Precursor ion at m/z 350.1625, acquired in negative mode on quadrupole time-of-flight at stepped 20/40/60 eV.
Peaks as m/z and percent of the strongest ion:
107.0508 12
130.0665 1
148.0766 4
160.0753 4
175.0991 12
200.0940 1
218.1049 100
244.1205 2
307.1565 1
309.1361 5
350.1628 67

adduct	[M-H]-
neutral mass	351.1695
formula	C19H21N5O2
groups	amide, benzene ring, pyrazole
smiles	Cc1nn(C)c(C)c1-c1cc(C(=O)NC2COc3ccccc3C2)[nH]n1
